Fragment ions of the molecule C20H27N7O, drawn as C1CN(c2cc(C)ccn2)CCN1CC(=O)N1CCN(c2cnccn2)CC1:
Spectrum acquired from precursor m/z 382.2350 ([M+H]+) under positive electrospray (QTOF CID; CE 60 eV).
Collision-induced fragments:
82.066 47
92.050 333
108.082 39
109.076 89
133.077 109
135.092 999
146.084 62
161.108 499
